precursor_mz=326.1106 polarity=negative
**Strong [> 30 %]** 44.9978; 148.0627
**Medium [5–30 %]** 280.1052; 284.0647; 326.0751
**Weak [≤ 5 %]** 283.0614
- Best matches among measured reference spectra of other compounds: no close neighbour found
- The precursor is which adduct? [M+HCOO]-
- Neutral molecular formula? C11H15N5O4
- Product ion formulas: 280.1052 C11H14N5O4-, 148.0627 C6H6N5-
- What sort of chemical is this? Nucleosides, nucleotides, and analogues / Purine nucleosides
- Can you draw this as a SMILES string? Cc1nc(N)c2ncn(C3OC(CO)C(O)C3O)c2n1
- Putative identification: 2-Methyladenosine
- Which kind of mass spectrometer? Orbitrap ID-X
- Which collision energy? NCE 20%
